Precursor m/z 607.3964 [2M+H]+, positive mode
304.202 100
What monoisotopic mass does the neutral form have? 303.1947. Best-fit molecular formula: C17H25N3O2. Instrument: Bruker timsTOF Pro 2. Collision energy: 20 eV. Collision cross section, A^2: 243.9.
